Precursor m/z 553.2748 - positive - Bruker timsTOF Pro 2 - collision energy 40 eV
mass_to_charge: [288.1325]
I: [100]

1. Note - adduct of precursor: [2M+Na]+
2. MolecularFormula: C13H19N3O3
3. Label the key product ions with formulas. 288.1325 C13H19N3NaO3+
